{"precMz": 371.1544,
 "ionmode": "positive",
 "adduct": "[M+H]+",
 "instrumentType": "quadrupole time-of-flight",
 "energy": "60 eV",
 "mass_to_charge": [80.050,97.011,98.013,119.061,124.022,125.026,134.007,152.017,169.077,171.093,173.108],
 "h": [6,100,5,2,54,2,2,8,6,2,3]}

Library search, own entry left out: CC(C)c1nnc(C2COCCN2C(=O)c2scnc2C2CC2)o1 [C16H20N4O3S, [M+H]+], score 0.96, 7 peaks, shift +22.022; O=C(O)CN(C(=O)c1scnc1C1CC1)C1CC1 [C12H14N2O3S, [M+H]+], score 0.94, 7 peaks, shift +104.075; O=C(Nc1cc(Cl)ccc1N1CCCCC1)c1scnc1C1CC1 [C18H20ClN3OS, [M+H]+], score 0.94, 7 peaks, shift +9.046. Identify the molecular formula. C19H22N4O2S. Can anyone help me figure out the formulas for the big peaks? 169.077 C11H9N2+, 152.017 C7H6NOS+, 124.022 C6H6NS+, 80.050 C5H6N+. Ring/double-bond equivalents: 11. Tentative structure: C1CC(C(N)=O)CCN1c1ccccc1NC(=O)c1scnc1C1CC1. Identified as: 1-[2-(4-cyclopropyl-1,3-thiazole-5-amido)phenyl]piperidine-4-carboxamide.
